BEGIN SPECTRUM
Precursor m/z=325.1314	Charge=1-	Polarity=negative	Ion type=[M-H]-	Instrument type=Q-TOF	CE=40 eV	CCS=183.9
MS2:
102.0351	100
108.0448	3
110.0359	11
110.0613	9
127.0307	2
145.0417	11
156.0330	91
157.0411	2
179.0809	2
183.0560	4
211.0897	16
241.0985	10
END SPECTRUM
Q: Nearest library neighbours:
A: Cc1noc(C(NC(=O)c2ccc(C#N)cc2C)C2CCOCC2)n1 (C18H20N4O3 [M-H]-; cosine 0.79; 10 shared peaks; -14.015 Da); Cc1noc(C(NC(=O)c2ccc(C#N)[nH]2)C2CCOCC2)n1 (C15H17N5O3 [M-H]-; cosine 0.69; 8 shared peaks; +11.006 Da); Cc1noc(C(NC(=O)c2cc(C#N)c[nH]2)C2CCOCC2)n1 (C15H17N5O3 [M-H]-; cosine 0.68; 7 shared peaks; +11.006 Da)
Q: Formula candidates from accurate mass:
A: C17H18N4O3 (+2.4 ppm), C9H23ClN8OS (-5.3 ppm), C11H19N8O2P (+5.6 ppm), C10H23N4O6P (+9.7 ppm); 46 CHNOPSFCl formulas within 10 ppm
Q: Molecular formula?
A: C17H18N4O3
Q: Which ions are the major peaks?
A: 211.0897 C13H11N2O-, 156.0330 C9H4N2O-, 102.0351 C7H4N-
Q: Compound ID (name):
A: 3-cyano-N-[(3-methyl-1,2,4-oxadiazol-5-yl)(oxan-4-yl)methyl]benzamide
Q: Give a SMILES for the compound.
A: Cc1noc(C(NC(=O)c2cccc(C#N)c2)C2CCOCC2)n1
